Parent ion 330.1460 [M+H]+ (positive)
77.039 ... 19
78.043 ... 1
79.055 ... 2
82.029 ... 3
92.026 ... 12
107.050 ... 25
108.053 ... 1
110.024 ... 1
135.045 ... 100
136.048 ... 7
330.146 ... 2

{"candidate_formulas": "C13H26F2NO2PS (-0.8 ppm), C10H25ClN5O3P (+1.1 ppm), C17H25ClFNS (+2.1 ppm), C17H19N3O4 (+3.5 ppm), C14H23ClF3NO2 (+5.4 ppm); 46 CHNOPSFCl formulas within 10 ppm", "formula": "C17H19N3O4", "smiles": "COc1cccc(C(=O)N2CCN(C(=O)c3conc3C)CC2)c1", "instrument": "Bruker timsTOF Pro 2", "collision_energy": "20/40/60 eV combined", "ccs": "183.7"}
